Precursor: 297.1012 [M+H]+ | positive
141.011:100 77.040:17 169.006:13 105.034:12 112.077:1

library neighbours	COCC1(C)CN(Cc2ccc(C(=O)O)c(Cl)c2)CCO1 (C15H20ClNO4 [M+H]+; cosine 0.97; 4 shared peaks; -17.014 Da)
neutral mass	296.0928
formula	C14H17ClN2O3
fragments	169.006 C8H6ClO2+, 141.011 C7H6ClO+, 105.034 C7H5O+, 77.040 C6H5+
diagnostic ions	105.034 = benzoyl; 77.040 = phenyl
groups	carboxylic acid; lactam; tertiary amine; benzene ring; piperazine; aryl chloride
smiles	CC1(C)C(=O)NCCN1Cc1ccc(C(=O)O)c(Cl)c1
instrument	Bruker timsTOF Pro 2
collision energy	60 eV
ccs	171.9
